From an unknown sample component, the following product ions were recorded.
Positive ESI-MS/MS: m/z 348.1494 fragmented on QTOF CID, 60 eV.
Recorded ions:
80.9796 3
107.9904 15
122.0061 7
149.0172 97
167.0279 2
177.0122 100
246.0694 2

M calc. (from [M+H]+): 348.1494 - 1.0073 = 347.1421 Da
Mass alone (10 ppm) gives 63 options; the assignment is C16H21N5O2S, error +1.5 ppm, RDBE 9.
Here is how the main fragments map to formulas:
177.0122 C8H5N2OS+, loss of C8H17N3O
149.0172 C7H5N2S+, loss of C9H17N3O2
Assign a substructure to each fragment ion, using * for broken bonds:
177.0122 *C(=O)c1cnc2snc(C)c2c1
149.0172 *c1cnc2snc(C)c2c1
Candidate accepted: Cc1nsc2ncc(C(=O)N3CCN(CC(=O)N(C)C)CC3)cc12, C16H21N5O2S.
